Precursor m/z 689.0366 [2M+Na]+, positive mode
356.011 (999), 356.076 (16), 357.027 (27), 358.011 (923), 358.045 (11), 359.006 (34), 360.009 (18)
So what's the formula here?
C13H12BrN5O
Precursor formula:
C26H24Br2N10NaO2+
Give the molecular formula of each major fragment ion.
356.011 C13H12BrN5NaO+
MS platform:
Bruker timsTOF Pro 2
Energy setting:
20/40/60 eV combined
